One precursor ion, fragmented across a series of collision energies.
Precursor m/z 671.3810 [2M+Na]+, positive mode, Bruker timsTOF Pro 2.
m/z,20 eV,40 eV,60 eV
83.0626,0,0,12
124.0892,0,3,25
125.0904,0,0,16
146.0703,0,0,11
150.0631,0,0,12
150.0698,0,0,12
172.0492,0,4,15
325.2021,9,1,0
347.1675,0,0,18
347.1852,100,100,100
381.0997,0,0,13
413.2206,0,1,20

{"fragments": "347.1852 C19H24N4NaO+; 172.0492 C7H7N3NaO+; 124.0892 C6H10N3+; 83.0626 C4H7N2+", "formula": "C19H24N4O", "smiles": "n1c(CNC(=O)NC2CCC(c3ccccc3)CC2)ccnc1C"}
